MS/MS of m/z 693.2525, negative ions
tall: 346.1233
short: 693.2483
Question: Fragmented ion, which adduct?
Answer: [2M-H]-
Question: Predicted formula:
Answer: C17H21N3O3S
Question: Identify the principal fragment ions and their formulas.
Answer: 346.1233 C17H20N3O3S-
Question: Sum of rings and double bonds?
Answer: 9
Question: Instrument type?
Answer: Bruker timsTOF Pro 2
Question: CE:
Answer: 20 eV
Question: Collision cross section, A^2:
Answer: 263.7
